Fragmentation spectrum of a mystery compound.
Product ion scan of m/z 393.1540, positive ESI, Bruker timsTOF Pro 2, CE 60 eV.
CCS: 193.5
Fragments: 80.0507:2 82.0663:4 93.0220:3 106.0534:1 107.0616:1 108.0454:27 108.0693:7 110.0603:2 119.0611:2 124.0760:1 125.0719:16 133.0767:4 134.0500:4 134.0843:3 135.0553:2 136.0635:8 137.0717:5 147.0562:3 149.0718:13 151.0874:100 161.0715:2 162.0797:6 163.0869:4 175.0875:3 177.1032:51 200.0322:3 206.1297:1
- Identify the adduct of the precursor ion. [M+H]+
- Molecular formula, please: C19H19F3N4O2
- Structure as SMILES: COc1ccnc(N2CCN(Cc3nc4cc(C(F)(F)F)ccc4o3)CC2)c1
